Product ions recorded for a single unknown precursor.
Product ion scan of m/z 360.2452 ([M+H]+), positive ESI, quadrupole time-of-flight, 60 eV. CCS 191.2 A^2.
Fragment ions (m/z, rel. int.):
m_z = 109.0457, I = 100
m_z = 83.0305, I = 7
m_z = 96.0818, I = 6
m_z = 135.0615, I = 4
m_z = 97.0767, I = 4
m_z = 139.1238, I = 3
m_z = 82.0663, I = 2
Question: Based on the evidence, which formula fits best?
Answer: C21H30FN3O
Question: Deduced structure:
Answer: C1CN(C2CC2)CCN1CC(=O)NC(c1ccc(F)cc1)C1CCCC1
Question: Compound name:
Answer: N-[cyclopentyl(4-fluorophenyl)methyl]-2-(4-cyclopropylpiperazin-1-yl)acetamide
